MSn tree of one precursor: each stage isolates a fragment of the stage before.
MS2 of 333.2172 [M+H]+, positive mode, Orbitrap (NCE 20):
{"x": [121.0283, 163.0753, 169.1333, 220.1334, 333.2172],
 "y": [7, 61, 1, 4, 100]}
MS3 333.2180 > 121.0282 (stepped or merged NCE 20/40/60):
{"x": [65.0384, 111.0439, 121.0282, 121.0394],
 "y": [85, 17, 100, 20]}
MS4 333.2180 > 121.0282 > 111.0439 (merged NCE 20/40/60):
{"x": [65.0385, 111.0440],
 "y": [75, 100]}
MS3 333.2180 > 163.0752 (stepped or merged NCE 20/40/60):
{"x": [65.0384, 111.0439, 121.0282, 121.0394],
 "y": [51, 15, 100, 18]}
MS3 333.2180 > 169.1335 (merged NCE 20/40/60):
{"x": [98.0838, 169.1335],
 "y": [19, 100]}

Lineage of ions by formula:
C19H29N2O3+ -(C12H24N2O)-> C7H5O2+
C19H29N2O3+ -(C9H18N2O)-> C10H11O2+
C19H29N2O3+ -(C10H12O2)-> C9H17N2O+
Q: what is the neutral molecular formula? C19H28N2O3. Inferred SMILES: CC(C)Oc1ccc(C(=O)N2CCCN(C3CCOC3)CC2)cc1.
